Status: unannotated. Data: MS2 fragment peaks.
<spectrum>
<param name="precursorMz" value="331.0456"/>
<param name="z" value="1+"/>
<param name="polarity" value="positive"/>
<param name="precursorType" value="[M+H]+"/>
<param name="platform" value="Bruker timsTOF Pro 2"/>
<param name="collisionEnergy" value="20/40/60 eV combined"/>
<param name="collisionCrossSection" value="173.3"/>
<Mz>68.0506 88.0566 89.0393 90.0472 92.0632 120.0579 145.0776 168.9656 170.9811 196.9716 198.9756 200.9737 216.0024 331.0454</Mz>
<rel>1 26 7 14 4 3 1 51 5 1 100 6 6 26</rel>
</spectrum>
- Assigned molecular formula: C13H16BrFN2O2
- Identify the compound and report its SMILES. COc1ccc(Br)cc1CNC(=O)C1CC(F)CN1
